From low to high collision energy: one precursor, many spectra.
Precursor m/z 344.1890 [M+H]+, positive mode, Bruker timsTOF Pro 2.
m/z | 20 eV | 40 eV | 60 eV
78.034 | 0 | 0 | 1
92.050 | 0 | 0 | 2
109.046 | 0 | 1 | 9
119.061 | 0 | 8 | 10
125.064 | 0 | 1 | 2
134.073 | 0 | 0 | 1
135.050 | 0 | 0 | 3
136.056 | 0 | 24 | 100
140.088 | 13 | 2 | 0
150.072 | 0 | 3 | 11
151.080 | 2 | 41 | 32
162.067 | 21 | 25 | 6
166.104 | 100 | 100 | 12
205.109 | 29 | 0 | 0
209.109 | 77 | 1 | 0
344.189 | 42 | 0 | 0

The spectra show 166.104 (C10H13FN+) as the strongest signal at low energy, with 136.056 (C8H7FN+) taking its place at high energy.
Formula: C18H22FN5O. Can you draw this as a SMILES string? CC(NC(=O)N1CCc2nccnc2C1)c1cc(F)ccc1N(C)C.
